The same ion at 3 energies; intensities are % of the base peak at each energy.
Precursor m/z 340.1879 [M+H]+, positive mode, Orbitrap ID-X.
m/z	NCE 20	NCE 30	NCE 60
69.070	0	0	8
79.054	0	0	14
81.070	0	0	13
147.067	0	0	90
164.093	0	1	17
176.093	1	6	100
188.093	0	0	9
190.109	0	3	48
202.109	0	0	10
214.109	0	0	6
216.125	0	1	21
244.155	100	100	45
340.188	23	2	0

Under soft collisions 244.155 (C13H18N5+) leads; under hard collisions 176.093 (C8H10N5+) leads.
Fragments: 244.155 C13H18N5+; 216.125 C11H14N5+; 190.109 C9H12N5+; 176.093 C8H10N5+; 164.093 C7H10N5+; 147.067 C7H7N4+; 81.070 C6H9+; 79.054 C6H7+
Formula: C17H21N7O
Smiles: n1c(C)nc2c(cnn2C)c1N1CCC(Cn2cnccc2=O)CC1
